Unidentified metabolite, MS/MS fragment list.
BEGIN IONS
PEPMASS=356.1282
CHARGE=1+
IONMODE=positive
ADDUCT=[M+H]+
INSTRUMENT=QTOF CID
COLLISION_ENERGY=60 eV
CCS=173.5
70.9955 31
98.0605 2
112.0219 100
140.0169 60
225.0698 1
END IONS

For [M+H]+ the neutral molecule weighs 356.1282 - 1.0073 = 355.1209.
Filtering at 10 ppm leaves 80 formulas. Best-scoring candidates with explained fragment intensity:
C15H18F5NO3 +0.7 ppm, 100%
C12H22FN3O6S -1.2 ppm, 100%
C13H15F2N7O3 +1.4 ppm, 100%
C16H17N7OS -1.7 ppm, 100%
C15H21N3O5S +2.1 ppm, 100%
No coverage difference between C15H21N3O5S and C15H18F5NO3 was observed; formula = C15H21N3O5S (+2.1 ppm, RDBE 7).
Taking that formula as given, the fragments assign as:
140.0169 C6H6NOS+, loss of C9H16N2O4
112.0219 C5H6NS+, loss of C10H16N2O5
Each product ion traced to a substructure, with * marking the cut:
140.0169 *C(=O)c1sc(C)nc1C
112.0219 *c1sc(C)nc1C
We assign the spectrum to 2-(N-{[4-(2,4-dimethyl-1,3-thiazole-5-carbonyl)morpholin-2-yl]methyl}acetamido)acetic acid, formula C15H21N3O5S, SMILES CC(=O)N(CC(=O)O)CC1CN(C(=O)c2sc(C)nc2C)CCO1.
